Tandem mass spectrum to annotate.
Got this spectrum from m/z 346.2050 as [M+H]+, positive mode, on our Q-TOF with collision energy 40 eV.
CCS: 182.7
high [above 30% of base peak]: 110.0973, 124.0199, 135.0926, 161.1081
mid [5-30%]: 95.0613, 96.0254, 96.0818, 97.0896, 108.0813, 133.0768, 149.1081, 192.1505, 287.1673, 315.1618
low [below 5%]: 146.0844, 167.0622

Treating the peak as [M+H]+ leaves a neutral of 346.2050 - 1.0073 = 345.1977 Da.
Accurate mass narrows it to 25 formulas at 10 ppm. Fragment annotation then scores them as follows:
C15H25F2N5O2 +0.3 ppm, 100%
C18H24FN5O +3.6 ppm, 100%
C13H27N7O2S +8.8 ppm, 100%
Both C18H24FN5O and C15H25F2N5O2 account for the product ions equally. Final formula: C18H24FN5O (+3.6 ppm, RDBE 9).
Subformula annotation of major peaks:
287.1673 C16H20FN4+, loss of C2H5NO
124.0199 C6H3FNO+, loss of C12H22N4
110.0973 C7H12N+, loss of C11H13FN4O
108.0813 C7H10N+, loss of C11H15FN4O
97.0896 C6H11N+, loss of C12H14FN4O
96.0818 C6H10N+, loss of C12H15FN4O
96.0254 C5H3FN+, loss of C13H22N4O
For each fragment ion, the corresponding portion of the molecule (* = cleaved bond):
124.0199 *C(=O)c1ccncc1F
110.0973 *CC1CCCN(C)C1*
108.0813 *CC1CCCN(C)C1*
97.0896 *C1CCCN(C)C1*
In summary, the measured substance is CN(CC1CCCN(C)C1c1ccnn1C)C(=O)c1ccncc1F, of composition C18H24FN5O.
